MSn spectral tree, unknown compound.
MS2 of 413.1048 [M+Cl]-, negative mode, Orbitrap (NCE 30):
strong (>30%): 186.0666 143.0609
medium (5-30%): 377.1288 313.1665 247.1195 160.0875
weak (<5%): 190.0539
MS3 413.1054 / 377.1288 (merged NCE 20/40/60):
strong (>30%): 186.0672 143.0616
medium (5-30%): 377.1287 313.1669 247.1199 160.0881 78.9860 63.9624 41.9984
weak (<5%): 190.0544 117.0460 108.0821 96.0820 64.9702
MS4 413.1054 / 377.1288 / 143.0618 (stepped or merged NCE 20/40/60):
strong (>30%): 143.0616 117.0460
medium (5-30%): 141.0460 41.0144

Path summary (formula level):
C17H22ClN4O4S-, minus ClH gives C17H21N4O4S-, minus C8H14N2O4S gives C9H7N2-
{"formula": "C17H22N4O4S", "smiles": "c1ccc2[nH]c(C(C)NC(=O)N3CCOC4(CCS(=O)(=O)C4)C3)nc2c1"}
